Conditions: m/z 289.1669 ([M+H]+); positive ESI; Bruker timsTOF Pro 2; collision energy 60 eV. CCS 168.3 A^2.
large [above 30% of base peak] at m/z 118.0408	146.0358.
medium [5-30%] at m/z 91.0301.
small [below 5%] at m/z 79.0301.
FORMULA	C15H20N4O2
NAME	3-(2-methylpropoxy)-1-{pyrazolo[1,5-a]pyrimidine-3-carbonyl}pyrrolidine
SMILES	CC(C)COC1CCN(C(=O)c2cnn3cccnc23)C1
